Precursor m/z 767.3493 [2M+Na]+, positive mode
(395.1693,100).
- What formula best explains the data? C19H24N4O4
- Write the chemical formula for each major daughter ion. 395.1693 C19H24N4NaO4+
- Instrument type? Bruker timsTOF Pro 2
- Which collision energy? 20 eV
- CCS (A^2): 290.7
